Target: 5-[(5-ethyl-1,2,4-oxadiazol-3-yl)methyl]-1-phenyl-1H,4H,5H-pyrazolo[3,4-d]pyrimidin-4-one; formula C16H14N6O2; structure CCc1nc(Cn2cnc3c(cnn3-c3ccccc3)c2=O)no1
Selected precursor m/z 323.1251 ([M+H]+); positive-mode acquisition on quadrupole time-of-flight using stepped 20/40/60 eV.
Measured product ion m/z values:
Ion m/z = 111.056 116.050 119.061 131.061 141.045 143.061 158.072 168.056 169.040 186.067 195.067 196.053 198.066 213.078 225.077 323.126
INTENSITY = 4 6 5 8 6 4 7 6 5 26 6 10 3 12 5 100
ion = [C5H7N2O+] - - - - - - - - - [C11H7N4+] [C11H6N3O+] - [C11H9N4O+] [C12H9N4O+] [C16H15N6O2+]
CCS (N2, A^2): 179.9
